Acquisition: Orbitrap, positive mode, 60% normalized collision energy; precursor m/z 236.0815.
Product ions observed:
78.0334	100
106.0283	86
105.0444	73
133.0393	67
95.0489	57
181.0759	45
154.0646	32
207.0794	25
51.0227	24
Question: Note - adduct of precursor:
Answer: [M+H-H2O]+
Question: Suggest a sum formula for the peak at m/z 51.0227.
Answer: C4H3+
Question: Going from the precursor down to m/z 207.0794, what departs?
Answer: CHO
Question: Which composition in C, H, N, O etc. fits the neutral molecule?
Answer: C14H11N3O2
Question: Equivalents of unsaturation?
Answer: 11
Question: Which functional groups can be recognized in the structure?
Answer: carboxylic acid; benzene ring; pyrazole
Question: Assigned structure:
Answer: O=C(O)c1c[nH]cc1-c1cnn(-c2ccccc2)c1
